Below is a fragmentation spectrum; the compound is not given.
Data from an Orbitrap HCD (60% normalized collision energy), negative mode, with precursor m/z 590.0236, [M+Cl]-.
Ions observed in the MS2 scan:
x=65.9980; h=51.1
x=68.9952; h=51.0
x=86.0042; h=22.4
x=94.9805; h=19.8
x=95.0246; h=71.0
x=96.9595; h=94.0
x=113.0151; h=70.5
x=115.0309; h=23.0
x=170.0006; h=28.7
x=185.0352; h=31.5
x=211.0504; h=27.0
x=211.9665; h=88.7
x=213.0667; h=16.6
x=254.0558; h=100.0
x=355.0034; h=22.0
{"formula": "C22H17Cl2F6N3O3", "name": "Fluralaner", "smiles": "Cc1cc(C2=NOC(c3cc(Cl)cc(Cl)c3)(C(F)(F)F)C2)ccc1C(=O)NCC(=O)NCC(F)(F)F"}
